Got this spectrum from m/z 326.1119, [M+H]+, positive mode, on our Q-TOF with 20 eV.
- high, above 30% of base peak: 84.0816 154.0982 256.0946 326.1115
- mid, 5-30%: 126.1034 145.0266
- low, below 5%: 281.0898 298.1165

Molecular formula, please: C15H14F3N3O2
Neutral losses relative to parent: CO (carbon monoxide) to 298.1165
Notable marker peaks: 84.0816 = tetrahydropyridinium (piperidine type)
SMILES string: O=C(Cc1cc(F)c(F)cc1F)N1CCCCC1c1ncon1
